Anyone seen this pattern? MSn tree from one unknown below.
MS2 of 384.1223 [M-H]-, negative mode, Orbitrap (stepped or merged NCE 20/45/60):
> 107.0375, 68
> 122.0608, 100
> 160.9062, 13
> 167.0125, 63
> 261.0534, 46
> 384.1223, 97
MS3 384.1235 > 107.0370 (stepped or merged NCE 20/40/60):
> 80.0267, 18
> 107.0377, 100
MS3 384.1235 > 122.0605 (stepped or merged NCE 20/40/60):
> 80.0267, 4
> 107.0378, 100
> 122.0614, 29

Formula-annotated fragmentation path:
C19H19ClN5O2- -(C12H11ClN4O)-> C7H8NO-
formula: C19H20ClN5O2
smiles: COc1cccc(NC(=O)C2CCN(c3nnc4c(Cl)cccn34)CC2)c1
name: 1-{8-CHLORO-[1,2,4]TRIAZOLO[4,3-A]PYRIDIN-3-YL}-N-(3-METHOXYPHENYL)PIPERIDINE-4-CARBOXAMIDE
